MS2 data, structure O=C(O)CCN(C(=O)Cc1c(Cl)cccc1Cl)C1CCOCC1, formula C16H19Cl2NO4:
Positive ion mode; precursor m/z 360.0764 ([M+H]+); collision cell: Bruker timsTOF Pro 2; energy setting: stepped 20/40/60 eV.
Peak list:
strong (>30%): 158.9769 174.1132 258.0089
medium (5-30%): 276.0192 342.0674 114.0917 360.0780 300.0560
CCS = 173.7
